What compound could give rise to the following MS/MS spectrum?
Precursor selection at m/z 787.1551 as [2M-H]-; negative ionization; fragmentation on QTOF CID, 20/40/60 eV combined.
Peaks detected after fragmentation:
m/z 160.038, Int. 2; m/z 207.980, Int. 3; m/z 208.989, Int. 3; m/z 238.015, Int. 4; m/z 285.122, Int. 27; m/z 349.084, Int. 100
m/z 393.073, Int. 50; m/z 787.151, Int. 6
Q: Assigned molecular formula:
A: C15H17F3N2O5S
Q: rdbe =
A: 7
Q: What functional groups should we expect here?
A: carboxylic acid, amide, sulfonamide, benzene ring, trifluoromethyl
Q: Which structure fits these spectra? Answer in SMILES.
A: CN(C1(C(N)=O)CCCC1)S(=O)(=O)c1ccc(C(=O)O)c(C(F)(F)F)c1
